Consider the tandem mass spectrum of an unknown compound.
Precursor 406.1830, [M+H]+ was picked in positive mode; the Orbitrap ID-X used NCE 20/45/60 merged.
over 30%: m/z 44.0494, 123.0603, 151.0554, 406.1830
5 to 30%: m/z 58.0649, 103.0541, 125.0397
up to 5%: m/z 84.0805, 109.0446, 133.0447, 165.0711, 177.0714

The [M+H]+ assignment implies a neutral mass of 406.1830 - 1.0073 = 405.1757 Da.
Mass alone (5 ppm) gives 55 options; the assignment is C22H25F2NO4, error +1.4 ppm, RDBE 10.
Working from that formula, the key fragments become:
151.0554 C9H8FO+, loss of C13H18FNO3
125.0397 C7H6FO+, loss of C15H20FNO3
123.0603 C8H8F+, loss of C14H18FNO4
109.0446 C7H6F+, loss of C15H20FNO4; fluorobenzyl
103.0541 C8H7+, loss of C14H19F2NO4
58.0649 C3H8N+, loss of C19H18F2O4
44.0494 C2H6N+, loss of C20H20F2O4
What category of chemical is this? Benzopyrans / 1-benzopyrans
Compound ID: Levonebivolol; molecular formula C22H25F2NO4; SMILES OC(CNCC(O)C1CCc2cc(F)ccc2O1)C1CCc2cc(F)ccc2O1
